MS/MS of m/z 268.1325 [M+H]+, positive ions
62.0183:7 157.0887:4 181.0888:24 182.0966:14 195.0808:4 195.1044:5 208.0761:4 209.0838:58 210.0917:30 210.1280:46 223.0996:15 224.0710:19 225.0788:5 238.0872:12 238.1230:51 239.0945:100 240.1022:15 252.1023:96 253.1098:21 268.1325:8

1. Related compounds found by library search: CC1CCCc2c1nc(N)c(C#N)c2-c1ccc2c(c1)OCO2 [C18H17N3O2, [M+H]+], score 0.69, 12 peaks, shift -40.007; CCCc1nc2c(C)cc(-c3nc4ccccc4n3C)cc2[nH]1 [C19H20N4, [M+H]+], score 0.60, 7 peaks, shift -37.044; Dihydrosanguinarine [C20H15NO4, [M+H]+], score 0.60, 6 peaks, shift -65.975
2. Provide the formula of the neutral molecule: C17H17NO2
3. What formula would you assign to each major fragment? 252.1023 C16H14NO2+; 239.0945 C15H13NO2+; 238.1230 C16H16NO+; 210.1280 C15H16N+; 209.0838 C14H11NO+
4. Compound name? HLY78
5. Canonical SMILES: CCc1cccc2c1N(C)Cc1cc3c(cc1-2)OCO3
6. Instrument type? Orbitrap ID-X
7. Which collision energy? NCE 45%
